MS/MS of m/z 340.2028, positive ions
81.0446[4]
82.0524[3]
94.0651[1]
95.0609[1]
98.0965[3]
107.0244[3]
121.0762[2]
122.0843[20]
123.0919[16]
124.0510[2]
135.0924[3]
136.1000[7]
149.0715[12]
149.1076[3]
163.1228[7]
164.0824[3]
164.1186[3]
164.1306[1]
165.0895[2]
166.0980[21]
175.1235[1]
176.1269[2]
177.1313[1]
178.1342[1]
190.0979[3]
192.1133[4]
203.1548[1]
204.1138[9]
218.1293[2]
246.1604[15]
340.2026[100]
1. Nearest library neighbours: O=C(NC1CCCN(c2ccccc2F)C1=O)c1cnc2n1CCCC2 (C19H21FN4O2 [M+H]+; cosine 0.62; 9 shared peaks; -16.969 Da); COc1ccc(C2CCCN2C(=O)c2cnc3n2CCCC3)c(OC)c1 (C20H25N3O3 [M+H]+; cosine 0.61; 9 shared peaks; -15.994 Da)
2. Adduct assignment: [M+H]+
3. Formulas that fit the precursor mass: C20H25N3O2 (+2.5 ppm), C14H27F2N3O4 (-4.2 ppm), C14H30ClN3O4 (+9.0 ppm), C18H24F3N3 (+9.7 ppm); 29 CHNOPSFCl formulas within 10 ppm
4. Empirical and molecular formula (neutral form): C20H25N3O2
5. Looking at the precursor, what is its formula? C20H26N3O2+
6. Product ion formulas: 166.0980 C8H12N3O+, 123.0919 C7H11N2+, 122.0843 C7H10N2+
7. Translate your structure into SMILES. O=C(NC1CCC(Oc2ccccc2)CC1)c1cnc2n1CCCC2
8. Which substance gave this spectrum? N-[(1r,4r)-4-phenoxycyclohexyl]-5H,6H,7H,8H-imidazo[1,2-a]pyridine-3-carboxamide
9. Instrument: Bruker timsTOF Pro 2
10. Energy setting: 20/40/60 eV combined
11. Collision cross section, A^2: 197.7
